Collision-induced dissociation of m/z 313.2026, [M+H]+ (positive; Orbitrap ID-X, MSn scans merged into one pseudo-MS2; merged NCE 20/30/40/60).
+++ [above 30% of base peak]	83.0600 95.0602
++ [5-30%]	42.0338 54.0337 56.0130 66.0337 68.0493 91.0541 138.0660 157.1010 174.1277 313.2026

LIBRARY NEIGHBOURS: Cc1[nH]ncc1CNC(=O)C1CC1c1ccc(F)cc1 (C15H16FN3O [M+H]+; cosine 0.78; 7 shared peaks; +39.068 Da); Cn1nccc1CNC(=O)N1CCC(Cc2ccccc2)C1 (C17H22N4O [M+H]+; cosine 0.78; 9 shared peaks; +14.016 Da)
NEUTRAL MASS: 312.1950
FORMULA: C18H24N4O
PRECURSOR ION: C18H25N4O+
FRAGMENTS: 174.1277 C12H16N+, 95.0602 C5H7N2+, 91.0541 C7H7+, 83.0600 C4H7N2+, 68.0493 C4H6N+
NAME: 3-[(3-methyl-1H-pyrazol-4-yl)methyl]-1-(4-phenylcyclohexyl)urea
SMILES: Cc1[nH]ncc1CNC(=O)NC1CCC(c2ccccc2)CC1
